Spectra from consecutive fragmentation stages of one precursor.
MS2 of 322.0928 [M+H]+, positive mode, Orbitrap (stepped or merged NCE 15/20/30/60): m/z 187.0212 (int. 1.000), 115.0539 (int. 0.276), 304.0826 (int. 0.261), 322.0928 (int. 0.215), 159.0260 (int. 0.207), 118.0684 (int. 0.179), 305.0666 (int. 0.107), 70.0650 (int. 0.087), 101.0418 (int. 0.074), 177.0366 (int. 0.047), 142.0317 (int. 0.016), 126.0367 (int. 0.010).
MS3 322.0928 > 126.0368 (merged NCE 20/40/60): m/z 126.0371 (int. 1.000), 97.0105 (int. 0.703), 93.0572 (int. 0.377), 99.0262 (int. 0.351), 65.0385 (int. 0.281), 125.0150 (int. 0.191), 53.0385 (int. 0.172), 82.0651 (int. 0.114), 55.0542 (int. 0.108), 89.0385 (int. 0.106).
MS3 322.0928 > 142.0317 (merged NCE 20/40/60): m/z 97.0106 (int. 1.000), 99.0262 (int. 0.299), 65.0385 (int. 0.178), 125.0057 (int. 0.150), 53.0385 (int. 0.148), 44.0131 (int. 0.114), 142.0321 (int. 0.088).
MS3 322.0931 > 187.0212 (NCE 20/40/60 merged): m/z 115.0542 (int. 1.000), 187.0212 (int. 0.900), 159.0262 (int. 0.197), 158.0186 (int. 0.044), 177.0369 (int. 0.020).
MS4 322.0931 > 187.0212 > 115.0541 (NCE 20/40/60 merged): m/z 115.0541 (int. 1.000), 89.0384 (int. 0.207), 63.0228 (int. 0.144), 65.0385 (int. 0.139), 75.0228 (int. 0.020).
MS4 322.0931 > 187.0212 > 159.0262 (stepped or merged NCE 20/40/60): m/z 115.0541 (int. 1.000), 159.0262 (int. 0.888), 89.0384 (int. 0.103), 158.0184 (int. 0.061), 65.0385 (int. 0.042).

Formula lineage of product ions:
C16H20NO2S2+ -(C10H12O2S)-> C6H8NS+
C16H20NO2S2+ -(C10H12OS)-> C6H8NOS+
C16H20NO2S2+ -(C5H13NOS)-> C11H7OS+ -(CO)-> C10H7S+
Empirical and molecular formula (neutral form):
C16H19NO2S2
Best-matching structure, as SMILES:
C(=O)(NCC(O)CCSC)c1ccc(-c2ccsc2)cc1
